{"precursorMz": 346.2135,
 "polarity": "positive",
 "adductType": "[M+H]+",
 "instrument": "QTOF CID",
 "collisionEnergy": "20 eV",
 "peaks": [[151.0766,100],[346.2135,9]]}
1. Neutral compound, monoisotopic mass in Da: 345.2052
2. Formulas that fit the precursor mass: C19H27N3O3 (+2.8 ppm), C13H29F2N3O5 (-3.8 ppm), C15H31F3NO2P (+5.1 ppm), C13H28N7O2P (+5.8 ppm), C19H30ClF2N (+7.9 ppm); 27 CHNOPSFCl formulas within 10 ppm
3. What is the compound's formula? C19H27N3O3
4. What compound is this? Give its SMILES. CCc1nnc(C2CCCN(Cc3ccc(OC)c(OC)c3)C2C)o1
